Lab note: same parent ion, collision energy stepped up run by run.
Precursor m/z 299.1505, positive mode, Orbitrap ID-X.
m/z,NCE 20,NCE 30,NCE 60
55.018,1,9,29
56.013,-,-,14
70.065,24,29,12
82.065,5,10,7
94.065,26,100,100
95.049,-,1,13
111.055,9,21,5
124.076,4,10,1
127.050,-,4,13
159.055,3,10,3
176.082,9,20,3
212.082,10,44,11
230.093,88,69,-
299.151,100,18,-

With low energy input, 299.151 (C16H19N4O2+) is the prominent product ion; with high energy input, 94.065 (C6H8N+) is.
Q: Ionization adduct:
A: [M+H]+
Q: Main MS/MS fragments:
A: 230.093 C12H12N3O2+, 212.082 C12H10N3O+, 176.082 C9H10N3O+, 159.055 C9H7N2O+, 111.055 C5H7N2O+, 94.065 C6H8N+, 70.065 C4H8N+, 56.013 C2H2NO+
Q: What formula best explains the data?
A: C16H18N4O2
Q: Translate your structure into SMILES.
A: O=C(Cc1noc(C2CC23CCNC3)n1)Nc1ccccc1
Q: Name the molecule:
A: 2-(5-{5-azaspiro[2.4]heptan-1-yl}-1,2,4-oxadiazol-3-yl)-N-phenylacetamide
